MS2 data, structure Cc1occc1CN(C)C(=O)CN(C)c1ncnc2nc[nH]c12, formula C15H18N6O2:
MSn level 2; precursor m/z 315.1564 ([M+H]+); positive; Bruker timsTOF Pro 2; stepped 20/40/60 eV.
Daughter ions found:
315.157|0.46 <C15H19N6O2+>
221.115|0.16 <C9H13N6O+>
190.073|0.82 <C8H8N5O+>
162.078|1.00 <C7H8N5+>
150.078|0.02 <C6H8N5+>
148.062|0.22 <C6H6N5+>
135.067|0.16
134.059|0.05 <C8H8NO+>
133.051|0.03 <C6H5N4+>
121.051|0.09 <C5H5N4+>
120.043|0.02 <C7H6NO+>
119.035|0.08 <C5H3N4+>
118.040|0.03
108.056|0.03
95.049|0.53 <C6H7O+>
94.040|0.05
